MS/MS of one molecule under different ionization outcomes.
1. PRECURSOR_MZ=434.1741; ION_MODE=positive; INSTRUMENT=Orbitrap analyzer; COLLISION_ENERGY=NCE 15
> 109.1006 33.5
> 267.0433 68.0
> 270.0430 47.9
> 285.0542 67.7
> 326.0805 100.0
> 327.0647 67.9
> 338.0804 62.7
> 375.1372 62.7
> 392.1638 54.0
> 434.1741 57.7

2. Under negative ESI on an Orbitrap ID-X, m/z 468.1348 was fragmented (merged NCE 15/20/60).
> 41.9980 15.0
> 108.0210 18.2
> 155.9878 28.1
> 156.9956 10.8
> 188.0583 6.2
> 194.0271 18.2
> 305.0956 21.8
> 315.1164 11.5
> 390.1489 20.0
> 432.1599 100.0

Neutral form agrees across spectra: 433.1668 from 434.1741 as [M+H]+; 433.1654 from 468.1348 as [M+Cl]-.
Proposed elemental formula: C21H27N3O5S. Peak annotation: from the [M+Cl]- precursor, 390.1489 C19H24N3O4S-, 194.0271 C9H8NO2S-, 41.9980 CNO-. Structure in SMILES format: COc1ccc(-c2c(C)noc2NC(C)=O)cc1S(=O)(=O)NCCC1=CCCCC1. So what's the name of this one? N-[4-(3-{[2-(CYCLOHEX-1-EN-1-YL)ETHYL]SULFAMOYL}-4-METHOXYPHENYL)-3-METHYL-1,2-OXAZOL-5-YL]ACETAMIDE.
